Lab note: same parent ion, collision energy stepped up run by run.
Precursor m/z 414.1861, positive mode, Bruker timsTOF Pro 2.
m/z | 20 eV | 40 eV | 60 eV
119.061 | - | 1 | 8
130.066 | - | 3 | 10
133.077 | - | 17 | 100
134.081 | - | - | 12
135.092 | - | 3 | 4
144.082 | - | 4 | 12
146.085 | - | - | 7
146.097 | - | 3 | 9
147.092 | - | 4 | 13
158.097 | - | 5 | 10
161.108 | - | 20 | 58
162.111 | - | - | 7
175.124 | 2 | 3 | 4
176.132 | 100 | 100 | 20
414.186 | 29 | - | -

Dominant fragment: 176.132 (C11H16N2+) at low energy, 133.077 (C8H9N2+) at high energy.
ADDUCT	[M+H]+
FRAGMENTS	176.132 C11H16N2+; 161.108 C10H13N2+; 147.092 C9H11N2+; 144.082 C10H10N+; 133.077 C8H9N2+
FORMULA	C22H27N3O3S
SMILES	C1Cc2cc(S(=O)(=O)N3c4ccccc4N(C)CCC3C)ccc2N(C(C)=O)C1
